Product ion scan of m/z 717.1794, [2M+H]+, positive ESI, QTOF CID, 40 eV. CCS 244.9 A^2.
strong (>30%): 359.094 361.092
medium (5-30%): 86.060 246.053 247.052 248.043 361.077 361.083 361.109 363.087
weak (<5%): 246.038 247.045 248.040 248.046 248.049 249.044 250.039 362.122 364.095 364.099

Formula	C16H20Cl2N2O3
Precursor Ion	C32H41Cl4N4O6+
Fragments	247.052 C14H12ClO2+, 86.060 C4H8NO+
Smiles	O=C(C1CC(O)CN1)N1CCCC(Oc2ccc(Cl)c(Cl)c2)C1
